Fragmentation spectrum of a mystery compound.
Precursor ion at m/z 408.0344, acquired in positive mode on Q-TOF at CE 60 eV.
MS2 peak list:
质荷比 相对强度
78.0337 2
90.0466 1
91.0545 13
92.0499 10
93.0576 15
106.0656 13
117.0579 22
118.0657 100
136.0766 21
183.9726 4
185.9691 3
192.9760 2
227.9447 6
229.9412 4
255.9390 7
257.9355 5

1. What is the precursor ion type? [M+H]+
2. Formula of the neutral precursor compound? C18H15Cl2N3O2S
3. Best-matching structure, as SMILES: c1cc(-c2nc(C(=O)NC(CO)Cc3ccccn3)cs2)cc(Cl)c1Cl
